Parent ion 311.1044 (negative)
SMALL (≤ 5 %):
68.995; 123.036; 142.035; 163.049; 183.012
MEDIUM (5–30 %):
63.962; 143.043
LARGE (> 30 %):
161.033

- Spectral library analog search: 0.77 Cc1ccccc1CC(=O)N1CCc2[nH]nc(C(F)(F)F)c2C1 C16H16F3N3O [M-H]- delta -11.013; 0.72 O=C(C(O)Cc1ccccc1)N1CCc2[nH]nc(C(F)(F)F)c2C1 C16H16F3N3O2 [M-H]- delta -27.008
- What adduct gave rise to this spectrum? [M-H]-
- Candidate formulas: C12H19F3N2O2S (-0.8 ppm), C18H12N6 (-2.1 ppm), C9H17F5N2O4 (+2.7 ppm); 23 CHNOPSFCl formulas within 5 ppm
- Which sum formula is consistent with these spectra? C12H19F3N2O2S
- What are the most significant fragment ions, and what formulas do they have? 161.033 C6H4F3N2-; 143.043 C6H5F2N2-; 68.995 CF3-; 63.962 O2S-
- Identify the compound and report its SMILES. CC(C)C(C)(C)S(=O)(=O)Cc1cc(C(F)(F)F)nn1C
- Instrument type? Orbitrap ID-X
- Collision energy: 60% (normalized)
